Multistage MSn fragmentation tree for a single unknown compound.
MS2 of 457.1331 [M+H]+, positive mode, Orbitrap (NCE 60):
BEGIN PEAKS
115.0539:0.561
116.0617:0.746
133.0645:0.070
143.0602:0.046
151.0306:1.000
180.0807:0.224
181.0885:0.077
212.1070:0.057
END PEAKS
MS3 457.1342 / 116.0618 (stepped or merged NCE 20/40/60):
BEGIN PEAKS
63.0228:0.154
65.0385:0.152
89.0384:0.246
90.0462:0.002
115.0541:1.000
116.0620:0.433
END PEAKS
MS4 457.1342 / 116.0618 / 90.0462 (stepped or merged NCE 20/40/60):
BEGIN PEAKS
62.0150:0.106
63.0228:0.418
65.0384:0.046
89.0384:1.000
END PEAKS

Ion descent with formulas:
C24H26ClN2O3S+, minus C15H18ClN2O3S gives C9H8+, minus C2H2 gives C7H6+
Q: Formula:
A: C24H25ClN2O3S
Q: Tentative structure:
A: c1cc(Cl)ccc1C=CCN(C)Cc1ccccc1NS(=O)(=O)c1ccc(OC)cc1
Q: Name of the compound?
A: kn-92
